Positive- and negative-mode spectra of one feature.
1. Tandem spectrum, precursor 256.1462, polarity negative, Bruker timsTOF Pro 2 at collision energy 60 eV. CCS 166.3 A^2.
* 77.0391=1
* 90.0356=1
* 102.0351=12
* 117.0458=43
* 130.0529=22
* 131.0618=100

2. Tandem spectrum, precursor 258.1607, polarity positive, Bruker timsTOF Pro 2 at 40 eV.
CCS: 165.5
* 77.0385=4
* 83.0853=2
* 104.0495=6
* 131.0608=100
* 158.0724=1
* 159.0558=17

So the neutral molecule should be 257.1535 from 256.1462 as [M-H]-; 257.1534 from 258.1607 as [M+H]+.
- Write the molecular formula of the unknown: C15H19N3O
- Major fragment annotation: from the [M+H]+ precursor, 159.0558 C9H7N2O+, 131.0608 C8H7N2+, 77.0385 C6H5+
- Top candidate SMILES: O=C(Cc1n[nH]c2ccccc12)NC1CCCCC1
